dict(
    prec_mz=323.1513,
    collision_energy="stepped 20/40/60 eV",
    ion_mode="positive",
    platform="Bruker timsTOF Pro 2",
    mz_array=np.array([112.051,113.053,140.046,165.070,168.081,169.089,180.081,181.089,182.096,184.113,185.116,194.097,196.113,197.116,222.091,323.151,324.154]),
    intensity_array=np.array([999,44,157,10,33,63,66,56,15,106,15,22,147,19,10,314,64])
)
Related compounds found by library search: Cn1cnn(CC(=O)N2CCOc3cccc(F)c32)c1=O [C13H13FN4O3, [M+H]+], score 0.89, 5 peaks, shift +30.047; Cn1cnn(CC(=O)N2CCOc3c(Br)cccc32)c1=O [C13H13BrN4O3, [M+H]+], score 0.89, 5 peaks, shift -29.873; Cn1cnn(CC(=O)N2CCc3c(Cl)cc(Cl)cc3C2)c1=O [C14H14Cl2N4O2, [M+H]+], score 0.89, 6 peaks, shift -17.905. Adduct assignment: [M+H]+. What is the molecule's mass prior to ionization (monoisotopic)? 322.1430. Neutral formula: C18H18N4O2. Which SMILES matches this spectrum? CN(C(=O)Cn1ncn(C)c1=O)c1ccccc1-c1ccccc1.
